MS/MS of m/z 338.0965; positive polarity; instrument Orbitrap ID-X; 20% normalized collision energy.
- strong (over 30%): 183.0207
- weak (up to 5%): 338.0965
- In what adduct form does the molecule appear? [M+H]+
- exact_mass_neutral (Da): 337.0881
- Deduce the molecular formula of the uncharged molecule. C17H17ClFNO3
- Connectivity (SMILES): OC(CNCc1cc(Cl)c2c(c1)OCCO2)c1ccccc1F
